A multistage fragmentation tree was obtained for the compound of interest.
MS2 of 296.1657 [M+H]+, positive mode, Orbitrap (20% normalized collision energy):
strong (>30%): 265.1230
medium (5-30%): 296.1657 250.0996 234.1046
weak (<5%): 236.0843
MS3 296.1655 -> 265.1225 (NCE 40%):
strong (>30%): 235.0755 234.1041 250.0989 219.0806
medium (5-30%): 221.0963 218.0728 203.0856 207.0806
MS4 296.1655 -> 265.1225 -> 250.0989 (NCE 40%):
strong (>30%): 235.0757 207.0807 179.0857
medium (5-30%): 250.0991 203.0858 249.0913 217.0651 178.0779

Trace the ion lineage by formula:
C19H22NO2+ -(CH5N)-> C18H17O2+ -(CH3)-> C17H14O2+
{"formula": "C19H21NO2", "name": "Nuciferine", "smiles": "COc1cc2c3c(c1OC)-c1ccccc1CC3N(C)CC2"}
